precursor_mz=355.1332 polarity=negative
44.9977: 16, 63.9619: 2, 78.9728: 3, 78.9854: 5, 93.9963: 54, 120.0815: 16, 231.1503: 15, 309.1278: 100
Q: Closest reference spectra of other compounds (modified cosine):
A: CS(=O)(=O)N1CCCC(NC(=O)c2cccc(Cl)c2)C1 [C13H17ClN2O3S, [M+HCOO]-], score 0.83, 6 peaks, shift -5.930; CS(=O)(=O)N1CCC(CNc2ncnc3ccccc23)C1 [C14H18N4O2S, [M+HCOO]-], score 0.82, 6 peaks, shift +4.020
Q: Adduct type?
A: [M+HCOO]-
Q: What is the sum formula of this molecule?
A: C15H22N2O3S
Q: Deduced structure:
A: Cc1cc(C)cc(NC(=O)C2CCN(S(C)(=O)=O)CC2)c1
Q: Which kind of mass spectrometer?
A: Orbitrap ID-X
Q: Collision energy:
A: merged NCE 15/20/60
